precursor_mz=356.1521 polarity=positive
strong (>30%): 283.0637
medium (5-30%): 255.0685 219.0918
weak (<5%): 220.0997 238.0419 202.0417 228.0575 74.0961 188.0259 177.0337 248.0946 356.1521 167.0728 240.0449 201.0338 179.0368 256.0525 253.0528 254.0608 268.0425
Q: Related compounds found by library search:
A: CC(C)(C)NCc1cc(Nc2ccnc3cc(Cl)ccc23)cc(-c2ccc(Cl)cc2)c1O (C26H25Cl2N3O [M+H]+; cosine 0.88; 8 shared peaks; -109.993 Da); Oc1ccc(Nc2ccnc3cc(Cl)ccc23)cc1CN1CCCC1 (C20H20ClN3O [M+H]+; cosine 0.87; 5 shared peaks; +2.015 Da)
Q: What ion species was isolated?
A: [M+H]+
Q: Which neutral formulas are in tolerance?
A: C20H22ClN3O (-0.9 ppm), C18H18FN5O2 (+1.0 ppm), C10H25N7O3S2 (-3.4 ppm), C10H22F5N5OS (-4.8 ppm); 28 CHNOPSFCl formulas within 5 ppm
Q: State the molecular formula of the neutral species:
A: C20H22ClN3O
Q: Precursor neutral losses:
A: C4H11N (diethylamine) to 283.0637
Q: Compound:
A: amodiaquine
Q: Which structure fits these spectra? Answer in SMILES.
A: c1cnc2cc(Cl)ccc2c1Nc1ccc(O)c(CN(CC)CC)c1
Q: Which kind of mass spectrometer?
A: Orbitrap ID-X
Q: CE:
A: stepped or merged NCE 20/30/60
